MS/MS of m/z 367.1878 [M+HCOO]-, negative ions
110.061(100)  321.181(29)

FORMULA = C17H26N2O4
NEUTRAL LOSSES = CH2O2 (formic acid from the adduct) to 321.181
SMILES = CC(C)c1cc(C(=O)NCC2CCC3(CCOCC3)C2O)no1
INSTRUMENT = Bruker timsTOF Pro 2
COLLISION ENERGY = stepped 20/40/60 eV
CCS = 191.8
